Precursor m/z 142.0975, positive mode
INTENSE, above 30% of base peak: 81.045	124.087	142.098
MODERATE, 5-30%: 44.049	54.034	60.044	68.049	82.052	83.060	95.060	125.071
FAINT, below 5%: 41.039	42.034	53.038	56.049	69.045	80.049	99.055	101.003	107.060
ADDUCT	[M+H]+
NEUTRAL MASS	141.0902
FORMULA	C6H11N3O
FRAGMENTS	125.071 C6H9N2O+, 124.087 C6H10N3+, 95.060 C5H7N2+, 81.045 C4H5N2+, 54.034 C3H4N+
NEUTRAL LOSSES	H3N (ammonia) to 125.071; H2O (water) to 124.087
RDBE	3
GROUPS	alcohol; primary amine; imidazole
SMILES	C(N)(CO)Cc1cnc[nH]1
NAME	L-histidinol
INSTRUMENT	Orbitrap ID-X
COLLISION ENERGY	stepped or merged NCE 15/20/30/60
